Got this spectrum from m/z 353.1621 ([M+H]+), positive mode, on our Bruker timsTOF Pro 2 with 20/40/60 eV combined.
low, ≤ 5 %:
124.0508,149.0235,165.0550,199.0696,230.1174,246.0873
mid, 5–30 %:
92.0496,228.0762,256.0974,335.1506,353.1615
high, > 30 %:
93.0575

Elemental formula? C19H20N4O3
Substructures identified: amide, benzene ring, pyridine, pyrazole
Give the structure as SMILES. c1cc(C(=O)Nc2ccn(C)n2)cc(OCC)c1OCc1ccncc1
